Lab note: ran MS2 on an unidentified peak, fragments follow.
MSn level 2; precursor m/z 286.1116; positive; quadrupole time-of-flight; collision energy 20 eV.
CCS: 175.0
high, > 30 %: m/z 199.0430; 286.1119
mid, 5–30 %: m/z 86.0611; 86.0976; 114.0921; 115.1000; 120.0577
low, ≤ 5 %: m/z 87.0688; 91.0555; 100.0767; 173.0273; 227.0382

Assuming [M+H]+, subtracting the adduct gives 286.1116 - 1.0073 = 285.1043 Da for the neutral.
Q: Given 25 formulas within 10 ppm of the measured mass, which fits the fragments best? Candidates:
C13H17ClFN3O -0.3 ppm, 97%
C13H19NO4S +3.0 ppm, 100%
C8H20ClN5O2S +6.0 ppm, 99%
C14H12FN5O +6.1 ppm, 100%
C7H20N5O3PS +6.6 ppm, 99%
Fragment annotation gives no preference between C13H19NO4S and C14H12FN5O; C13H19NO4S is the formula (+3.0 ppm, RDBE 5).
MS2 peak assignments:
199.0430 C9H11O3S+, loss of C4H9NO
173.0273 C7H9O3S+, loss of C6H11NO
120.0577 C8H8O+, loss of C5H12NO3S
115.1000 C6H13NO+, loss of C7H7O3S
114.0921 C6H12NO+, loss of C7H8O3S
100.0767 C5H10NO+, loss of C8H10O3S
86.0976 C5H12N+, loss of C8H8O4S
86.0611 C4H8NO+, loss of C9H12O3S
Likely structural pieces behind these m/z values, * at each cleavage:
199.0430 *C(C)Oc1ccc(S(C)(=O)=O)cc1
173.0273 *Oc1ccc(S(C)(=O)=O)cc1
120.0577 *c1ccc(OC(*)C)cc1
115.1000 *C(C)C(=O)NCCC
This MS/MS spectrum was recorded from CCCNC(=O)C(C)Oc1ccc(S(C)(=O)=O)cc1, which has the formula C13H19NO4S.
